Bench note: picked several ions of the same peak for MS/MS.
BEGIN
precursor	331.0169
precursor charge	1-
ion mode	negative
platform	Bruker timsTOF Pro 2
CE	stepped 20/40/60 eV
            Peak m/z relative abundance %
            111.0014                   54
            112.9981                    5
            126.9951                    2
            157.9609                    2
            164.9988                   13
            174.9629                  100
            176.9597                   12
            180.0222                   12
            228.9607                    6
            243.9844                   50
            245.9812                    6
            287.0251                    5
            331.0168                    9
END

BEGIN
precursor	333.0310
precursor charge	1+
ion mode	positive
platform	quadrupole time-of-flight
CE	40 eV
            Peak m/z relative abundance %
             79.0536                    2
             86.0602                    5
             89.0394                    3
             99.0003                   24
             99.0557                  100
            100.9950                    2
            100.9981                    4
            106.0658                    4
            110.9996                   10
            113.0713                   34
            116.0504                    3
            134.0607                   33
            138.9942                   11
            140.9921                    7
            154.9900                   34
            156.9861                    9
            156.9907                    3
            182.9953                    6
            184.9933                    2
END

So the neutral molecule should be 332.0242 from 331.0169 as [M-H]-; 332.0237 from 333.0310 as [M+H]+.
From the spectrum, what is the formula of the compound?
C12H13ClN2O5S
Major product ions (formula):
from the [M-H]- precursor, 287.0251 C11H12ClN2O3S-, 243.9844 C9H7ClNO3S-, 174.9629 C6H4ClO2S-, 111.0014 C6H4Cl-
Proposed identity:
3-chloro-4-[(3,5-dimethyl-4-oxoimidazolidin-1-yl)sulfonyl]benzoic acid
Resolved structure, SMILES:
CC1C(=O)N(C)CN1S(=O)(=O)c1ccc(C(=O)O)cc1Cl
